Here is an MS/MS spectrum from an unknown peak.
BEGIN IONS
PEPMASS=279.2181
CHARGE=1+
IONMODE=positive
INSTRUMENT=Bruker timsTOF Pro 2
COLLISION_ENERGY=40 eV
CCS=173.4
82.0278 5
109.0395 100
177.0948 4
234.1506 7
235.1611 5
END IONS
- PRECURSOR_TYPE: [M+NH4]+
- State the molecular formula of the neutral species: C15H23N3O
- Structure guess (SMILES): Cc1[nH]ccc1C(=O)N1CCC(NCC2CC2)CC1
